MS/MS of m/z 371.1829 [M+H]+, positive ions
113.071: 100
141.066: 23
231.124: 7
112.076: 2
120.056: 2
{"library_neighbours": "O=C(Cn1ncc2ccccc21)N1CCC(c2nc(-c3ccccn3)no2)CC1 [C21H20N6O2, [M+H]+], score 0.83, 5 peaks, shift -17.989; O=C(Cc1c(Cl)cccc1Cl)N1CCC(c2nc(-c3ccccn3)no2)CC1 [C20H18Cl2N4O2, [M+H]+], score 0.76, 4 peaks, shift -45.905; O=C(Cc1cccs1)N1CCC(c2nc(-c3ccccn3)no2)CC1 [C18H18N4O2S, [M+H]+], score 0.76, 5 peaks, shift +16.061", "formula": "C18H22N6O3", "fragments": "231.124 C12H15N4O+, 141.066 C6H9N2O2+, 113.071 C5H9N2O+", "smiles": "O=C(CN1CCCNC1=O)N1CCC(c2nc(-c3ccccn3)no2)CC1", "instrument": "Bruker timsTOF Pro 2", "collision_energy": "40 eV", "ccs": "179.9"}
